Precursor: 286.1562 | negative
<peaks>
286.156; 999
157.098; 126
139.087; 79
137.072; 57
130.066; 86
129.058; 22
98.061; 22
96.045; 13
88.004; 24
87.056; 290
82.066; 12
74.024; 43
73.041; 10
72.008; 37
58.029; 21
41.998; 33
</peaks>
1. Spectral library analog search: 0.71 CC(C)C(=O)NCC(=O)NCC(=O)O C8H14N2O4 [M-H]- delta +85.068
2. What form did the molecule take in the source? [M-H]-
3. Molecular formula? C16H21N3O2
4. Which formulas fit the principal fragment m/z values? 157.098 C7H13N2O2-, 139.087 C7H11N2O-, 137.072 C7H9N2O-, 130.066 C9H8N-, 87.056 C3H7N2O-, 41.998 CNO-
5. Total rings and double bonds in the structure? 8
6. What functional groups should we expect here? amide, alcohol, primary amine, benzene ring, indole, piperidine
7. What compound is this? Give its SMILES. NC(Cc1c[nH]c2ccccc12)C(=O)N1CCCC(O)C1
8. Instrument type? Orbitrap ID-X
9. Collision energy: merged NCE 20/30/60
